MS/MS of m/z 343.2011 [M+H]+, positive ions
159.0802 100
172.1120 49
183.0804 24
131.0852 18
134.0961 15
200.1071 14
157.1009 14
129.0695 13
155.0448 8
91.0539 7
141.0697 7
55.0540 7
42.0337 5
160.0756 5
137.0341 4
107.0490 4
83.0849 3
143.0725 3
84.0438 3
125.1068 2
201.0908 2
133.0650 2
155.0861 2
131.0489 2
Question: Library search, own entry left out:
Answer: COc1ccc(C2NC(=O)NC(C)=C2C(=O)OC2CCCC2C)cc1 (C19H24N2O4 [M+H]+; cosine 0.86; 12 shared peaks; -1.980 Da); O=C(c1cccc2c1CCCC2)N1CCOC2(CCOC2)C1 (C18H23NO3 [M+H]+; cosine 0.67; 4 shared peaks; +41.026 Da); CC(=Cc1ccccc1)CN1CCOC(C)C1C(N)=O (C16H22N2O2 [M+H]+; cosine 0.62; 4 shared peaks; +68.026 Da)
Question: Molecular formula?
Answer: C20H26N2O3
Question: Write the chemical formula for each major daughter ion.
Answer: 183.0804 C13H11O+; 172.1120 C12H14N+; 159.0802 C11H11O+
Question: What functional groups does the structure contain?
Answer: ester, urea, benzene ring
Question: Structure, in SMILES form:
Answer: CCc1ccc(C2NC(=O)NC(C)=C2C(=O)OC2CCCCC2)cc1
Question: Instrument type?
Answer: Orbitrap ID-X
Question: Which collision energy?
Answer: NCE 60%
